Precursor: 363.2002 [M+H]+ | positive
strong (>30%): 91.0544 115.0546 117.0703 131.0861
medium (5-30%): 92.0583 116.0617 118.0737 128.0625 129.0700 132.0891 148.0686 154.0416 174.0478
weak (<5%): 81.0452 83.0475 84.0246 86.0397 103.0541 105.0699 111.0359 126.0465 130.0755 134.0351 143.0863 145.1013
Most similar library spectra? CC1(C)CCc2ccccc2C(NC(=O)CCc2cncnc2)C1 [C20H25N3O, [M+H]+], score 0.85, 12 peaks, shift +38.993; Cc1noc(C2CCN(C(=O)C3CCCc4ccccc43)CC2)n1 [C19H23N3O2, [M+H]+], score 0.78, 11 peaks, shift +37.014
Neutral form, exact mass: 362.1918
Which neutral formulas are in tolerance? C19H24F2N4O (+3.1 ppm), C19H27FN4S (-3.1 ppm), C19H32F2S2 (+4.3 ppm), C13H27ClN8O2 (-4.5 ppm), C13H29ClF2N4O3 (+9.1 ppm); 44 CHNOPSFCl formulas within 10 ppm
Predicted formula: C19H24F2N4O
Identify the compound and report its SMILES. CC1(C)CCC(CNC(=O)Nc2ccn(CC(F)F)n2)c2ccccc21
Instrument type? Bruker timsTOF Pro 2
CE: 60 eV
CCS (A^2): 181.8
